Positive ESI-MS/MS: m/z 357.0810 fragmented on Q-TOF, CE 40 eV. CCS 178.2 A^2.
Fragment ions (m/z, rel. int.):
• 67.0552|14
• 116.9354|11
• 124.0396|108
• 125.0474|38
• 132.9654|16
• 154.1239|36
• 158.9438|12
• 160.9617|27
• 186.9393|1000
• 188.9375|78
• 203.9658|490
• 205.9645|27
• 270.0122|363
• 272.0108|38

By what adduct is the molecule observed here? [M+H]+
What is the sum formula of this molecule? C15H21BrN2O3
Predicted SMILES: c1(C)oc(Br)cc1C(=O)NC1CCCC1N1CCC(O)C1
